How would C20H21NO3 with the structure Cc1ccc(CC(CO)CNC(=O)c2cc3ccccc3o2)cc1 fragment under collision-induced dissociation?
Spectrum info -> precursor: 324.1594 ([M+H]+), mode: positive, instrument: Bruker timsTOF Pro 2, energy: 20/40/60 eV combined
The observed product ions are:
HIGH [above 30% of base peak]: [105.0710 / 145.0294 / 145.1020 / 306.1494]
MID [5-30%]: [89.0398 / 129.0706 / 130.0786 / 174.0561 / 324.1603]
LOW [below 5%]: [115.0553 / 117.0707 / 162.0560]
CCS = 176.7
